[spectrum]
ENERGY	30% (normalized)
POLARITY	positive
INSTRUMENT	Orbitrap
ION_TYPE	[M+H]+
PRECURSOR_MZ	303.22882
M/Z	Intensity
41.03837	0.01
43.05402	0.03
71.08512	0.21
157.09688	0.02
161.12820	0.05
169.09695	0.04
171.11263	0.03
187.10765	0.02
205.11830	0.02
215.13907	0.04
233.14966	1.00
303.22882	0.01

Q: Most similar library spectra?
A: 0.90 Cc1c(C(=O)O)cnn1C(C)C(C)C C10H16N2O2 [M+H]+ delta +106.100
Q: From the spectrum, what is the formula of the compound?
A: C15H30N2O4
Q: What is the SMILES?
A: C(=O)(OCC)N1CCN(CC(O)COC(C)(C)CC)CC1
